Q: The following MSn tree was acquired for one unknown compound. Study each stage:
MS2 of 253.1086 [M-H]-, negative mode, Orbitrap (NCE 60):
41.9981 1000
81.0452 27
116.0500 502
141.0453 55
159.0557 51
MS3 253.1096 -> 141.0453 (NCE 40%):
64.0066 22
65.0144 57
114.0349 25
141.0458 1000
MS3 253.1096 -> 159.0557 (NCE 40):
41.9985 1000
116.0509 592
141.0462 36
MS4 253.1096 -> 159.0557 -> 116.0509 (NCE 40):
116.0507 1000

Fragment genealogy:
C14H13N4O- -(C5H8N2O)-> C9H5N2-
C14H13N4O- -(C5H6N2)-> C9H7N2O- -(CHNO)-> C8H6N-
FORMULA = C14H14N4O
SMILES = c1cccc2cc(C(=O)NCc3cc(C)[nH]n3)[nH]c12
